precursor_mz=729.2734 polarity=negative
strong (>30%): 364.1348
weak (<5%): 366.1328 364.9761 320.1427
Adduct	[2M-H]-
Formula	C17H23N3O4S
Instrument	Bruker timsTOF Pro 2
Collision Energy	20 eV
Ccs	270.8
